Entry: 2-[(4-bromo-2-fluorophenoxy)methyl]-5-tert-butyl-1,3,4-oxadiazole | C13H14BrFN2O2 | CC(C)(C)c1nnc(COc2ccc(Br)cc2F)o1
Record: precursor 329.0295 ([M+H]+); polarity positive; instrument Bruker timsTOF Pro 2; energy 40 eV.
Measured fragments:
83.085 2
84.032 4 C3H4N2O+
97.076 2 C5H9N2+
98.084 9 C5H10N2+
125.071 19 C6H9N2O+
140.095 100 C7H12N2O+
Ion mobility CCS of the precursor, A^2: 169.6
